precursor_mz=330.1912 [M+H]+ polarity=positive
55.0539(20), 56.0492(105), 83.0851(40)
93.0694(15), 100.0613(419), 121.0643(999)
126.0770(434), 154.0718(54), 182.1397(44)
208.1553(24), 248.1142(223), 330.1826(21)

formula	C17H23N5O2
fragments	248.1142 C11H14N5O2+; 182.1397 C8H16N5+; 154.0718 C5H8N5O+; 126.0770 C4H8N5+; 121.0643 C8H9O+; 100.0613 C2H6N5+; 83.0851 C6H11+; 56.0492 C3H6N+
rdbe	9
smiles	CC(Oc1ccccc1)C(=O)NCc1nnnn1C1CCCCC1
instrument	Orbitrap ID-X
collision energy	NCE 30
